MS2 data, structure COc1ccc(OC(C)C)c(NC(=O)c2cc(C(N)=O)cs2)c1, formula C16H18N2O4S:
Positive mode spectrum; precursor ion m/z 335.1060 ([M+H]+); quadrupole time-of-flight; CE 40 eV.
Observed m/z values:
strong (>30%): 153.9964 [C6H4NO2S+]
medium (5-30%): 110.9901 [C5H3OS+] 123.0445 [C7H7O2+] 135.9853 [C6H2NOS+]
weak (<5%): 95.0489 [C6H7O+] 120.0083 126.0013 [C5H4NOS+] 155.9926
CCS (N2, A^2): 180.2
